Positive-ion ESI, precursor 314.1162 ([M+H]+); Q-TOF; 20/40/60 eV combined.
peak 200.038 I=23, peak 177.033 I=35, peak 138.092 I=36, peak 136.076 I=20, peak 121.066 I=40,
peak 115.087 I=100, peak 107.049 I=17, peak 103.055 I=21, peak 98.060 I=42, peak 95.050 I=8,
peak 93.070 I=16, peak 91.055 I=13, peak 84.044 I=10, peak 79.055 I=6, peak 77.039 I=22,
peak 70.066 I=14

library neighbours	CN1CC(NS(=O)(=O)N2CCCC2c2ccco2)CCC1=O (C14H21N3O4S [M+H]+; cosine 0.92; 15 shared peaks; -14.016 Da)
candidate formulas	C13H19N3O4S (-2.2 ppm), C14H20NO5P (+3.2 ppm), C12H22F2NO2PS (+3.9 ppm), C14H15N7S (-6.5 ppm), C15H21Cl2N3 (-7.4 ppm); 44 CHNOPSFCl formulas within 10 ppm
formula	C13H19N3O4S
precursor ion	C13H20N3O4S+
smiles	O=C1CCC(CNS(=O)(=O)N2CCCC2c2ccco2)N1
